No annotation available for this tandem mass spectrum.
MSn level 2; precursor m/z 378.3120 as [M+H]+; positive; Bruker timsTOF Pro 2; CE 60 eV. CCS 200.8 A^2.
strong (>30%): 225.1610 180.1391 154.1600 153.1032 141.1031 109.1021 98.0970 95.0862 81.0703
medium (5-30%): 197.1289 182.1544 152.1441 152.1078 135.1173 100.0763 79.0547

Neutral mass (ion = [M+H]+): 378.3120 - 1.0073 = 377.3047 Da.
Filtering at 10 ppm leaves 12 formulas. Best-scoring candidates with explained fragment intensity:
C22H39N3O2 +1.3 ppm, 100%
C15H36FN9O +5.4 ppm, 67%
C18H35N9 +8.4 ppm, 58%
Assigned: C22H39N3O2; ppm error +1.3; rings + double bonds 5.
Given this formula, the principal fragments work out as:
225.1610 C12H21N2O2+, loss of C10H19N
180.1391 C11H18NO+, loss of C11H22N2O
153.1032 C8H13N2O+, loss of C14H27NO
141.1031 C7H13N2O+, loss of C15H27NO
95.0862 C7H11+, loss of C15H29N3O2
Possible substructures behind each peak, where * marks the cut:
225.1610 *C(=O)NCC1CCN(C2CCOCC2)CC1
180.1391 *C(=O)N1CCC2(CCCCC2)CC1
141.1031 *C(=O)NCC1CCN(*)CC1
Result: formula C22H39N3O2, SMILES O=C(NCC1CCN(C2CCOCC2)CC1)N1CCC2(CCCCC2)CC1
